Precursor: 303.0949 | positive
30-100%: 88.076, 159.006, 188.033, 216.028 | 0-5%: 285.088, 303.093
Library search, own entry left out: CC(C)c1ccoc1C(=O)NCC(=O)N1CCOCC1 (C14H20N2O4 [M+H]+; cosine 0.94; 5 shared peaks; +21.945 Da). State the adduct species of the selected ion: [M+H]+. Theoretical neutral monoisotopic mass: 302.0878. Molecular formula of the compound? C13H13F3N2O3. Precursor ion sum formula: C13H14F3N2O3+. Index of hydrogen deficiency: 7. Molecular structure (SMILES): O=C(NCC(=O)N1CCOCC1)c1ccc(F)c(F)c1F. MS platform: Bruker timsTOF Pro 2. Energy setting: 20 eV. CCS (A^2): 163.5.
